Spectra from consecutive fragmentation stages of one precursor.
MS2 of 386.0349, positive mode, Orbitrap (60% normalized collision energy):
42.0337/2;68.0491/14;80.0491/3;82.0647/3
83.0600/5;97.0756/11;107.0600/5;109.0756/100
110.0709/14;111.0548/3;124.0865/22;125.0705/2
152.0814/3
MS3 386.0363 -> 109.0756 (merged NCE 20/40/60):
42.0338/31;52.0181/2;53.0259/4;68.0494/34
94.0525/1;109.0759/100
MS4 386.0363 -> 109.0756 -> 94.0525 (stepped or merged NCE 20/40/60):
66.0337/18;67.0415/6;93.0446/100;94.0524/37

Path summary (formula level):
C14H17IN3O2+ -(C8H8INO2)-> C6H9N2+ -(CH3)-> C5H6N2+
1. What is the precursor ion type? [M+H]+
2. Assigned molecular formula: C14H16IN3O2
3. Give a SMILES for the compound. Cc1nn(C)cc1CNC(=O)COc1ccc(I)cc1
